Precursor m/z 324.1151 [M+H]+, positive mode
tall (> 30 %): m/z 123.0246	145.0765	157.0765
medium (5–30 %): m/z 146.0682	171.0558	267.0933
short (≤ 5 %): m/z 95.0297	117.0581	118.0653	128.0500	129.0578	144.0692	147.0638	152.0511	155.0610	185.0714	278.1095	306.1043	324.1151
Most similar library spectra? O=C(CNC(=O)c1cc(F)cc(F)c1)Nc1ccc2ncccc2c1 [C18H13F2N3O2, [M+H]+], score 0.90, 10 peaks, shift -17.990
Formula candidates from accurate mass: C18H14FN3O2 (+2.5 ppm), C10H18F5N3OS (-3.9 ppm), C16H22NO2PS (-9.5 ppm); 55 CHNOPSFCl formulas within 10 ppm
Which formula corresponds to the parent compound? C18H14FN3O2
Identify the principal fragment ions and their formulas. 157.0765 C10H9N2+; 145.0765 C9H9N2+; 123.0246 C7H4FO+
Which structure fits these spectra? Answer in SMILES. O=C(CNC(=O)c1ccccc1F)Nc1ccc2ncccc2c1
Instrument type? Bruker timsTOF Pro 2
Collision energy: 40 eV
Collision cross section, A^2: 181.4
